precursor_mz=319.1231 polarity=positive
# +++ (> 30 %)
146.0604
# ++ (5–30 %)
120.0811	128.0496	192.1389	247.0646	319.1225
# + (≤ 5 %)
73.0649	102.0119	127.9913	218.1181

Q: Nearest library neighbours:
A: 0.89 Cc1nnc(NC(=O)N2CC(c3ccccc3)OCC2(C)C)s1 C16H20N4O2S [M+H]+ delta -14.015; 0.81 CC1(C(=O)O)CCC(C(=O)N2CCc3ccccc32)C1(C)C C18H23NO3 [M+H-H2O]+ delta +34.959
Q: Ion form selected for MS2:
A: [M+H]+
Q: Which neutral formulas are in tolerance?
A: C15H18N4O2S (+2.4 ppm), C10H18F4N4OS (+6.5 ppm), C8H21ClFN6O2P (+6.9 ppm), C10H16F2N8S (-8.9 ppm); 59 CHNOPSFCl formulas within 10 ppm
Q: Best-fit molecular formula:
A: C15H18N4O2S
Q: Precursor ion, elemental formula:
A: C15H19N4O2S+
Q: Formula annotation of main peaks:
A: 247.0646 C11H11N4OS+, 192.1389 C12H18NO+, 146.0604 C9H8NO+, 128.0496 C9H6N+, 120.0811 C8H10N+
Q: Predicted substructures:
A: urea, benzene ring, morpholine
Q: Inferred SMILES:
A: CC1(C)COC(c2ccccc2)CN1C(=O)Nc1nncs1
Q: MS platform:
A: Bruker timsTOF Pro 2
Q: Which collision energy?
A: 20 eV
Q: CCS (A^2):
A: 166.0
